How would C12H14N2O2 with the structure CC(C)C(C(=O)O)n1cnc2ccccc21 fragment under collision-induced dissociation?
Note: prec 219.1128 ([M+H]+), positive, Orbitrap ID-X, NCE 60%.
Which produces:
45.033 / 3; 55.054 / 6; 59.049 / 10; 65.038 / 3; 92.049 / 12; 119.060 / 100
